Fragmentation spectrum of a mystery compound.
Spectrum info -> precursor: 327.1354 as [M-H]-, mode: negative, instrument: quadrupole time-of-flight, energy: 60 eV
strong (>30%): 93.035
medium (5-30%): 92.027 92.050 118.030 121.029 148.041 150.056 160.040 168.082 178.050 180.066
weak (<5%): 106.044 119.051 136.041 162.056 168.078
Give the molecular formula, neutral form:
C18H20N2O4
Structural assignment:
CC(Oc1cccc(C(=O)NCCO)c1)C(=O)Nc1ccccc1
